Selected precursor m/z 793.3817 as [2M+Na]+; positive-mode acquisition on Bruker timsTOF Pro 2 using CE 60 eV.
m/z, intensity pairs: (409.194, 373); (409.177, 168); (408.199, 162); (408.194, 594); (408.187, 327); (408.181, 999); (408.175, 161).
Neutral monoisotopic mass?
385.1977
MolecularFormula:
C19H26F3N3O2
